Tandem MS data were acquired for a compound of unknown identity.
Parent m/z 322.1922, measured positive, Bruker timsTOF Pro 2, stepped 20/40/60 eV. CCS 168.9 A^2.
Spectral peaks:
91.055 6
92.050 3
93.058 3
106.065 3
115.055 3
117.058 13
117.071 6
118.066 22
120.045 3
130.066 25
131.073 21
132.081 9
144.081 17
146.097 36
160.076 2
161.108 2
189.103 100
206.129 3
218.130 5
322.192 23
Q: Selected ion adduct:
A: [M+H]+
Q: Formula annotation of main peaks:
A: 189.103 C11H13N2O+, 146.097 C10H12N+, 131.073 C9H9N+, 130.066 C9H8N+, 118.066 C8H8N+
Q: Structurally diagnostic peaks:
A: 91.055 = benzyl/tropylium
Q: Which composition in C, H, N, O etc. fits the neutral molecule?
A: C20H23N3O
Q: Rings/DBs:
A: 11
Q: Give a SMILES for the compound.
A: O=C(NC1CC1c1ccccc1)N1CCC(Cc2ccncc2)C1
